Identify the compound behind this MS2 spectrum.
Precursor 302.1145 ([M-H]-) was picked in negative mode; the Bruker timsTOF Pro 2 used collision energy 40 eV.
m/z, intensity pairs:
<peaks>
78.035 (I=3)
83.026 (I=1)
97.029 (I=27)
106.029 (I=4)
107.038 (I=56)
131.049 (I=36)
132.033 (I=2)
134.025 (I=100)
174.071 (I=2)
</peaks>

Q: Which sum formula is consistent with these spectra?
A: C15H17N3O4
Q: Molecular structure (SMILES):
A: Cc1nc(COc2ccc(NC(=O)C3(O)CCC3)cc2)no1
Q: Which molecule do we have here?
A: 1-hydroxy-N-{4-[(5-methyl-1,2,4-oxadiazol-3-yl)methoxy]phenyl}cyclobutane-1-carboxamide
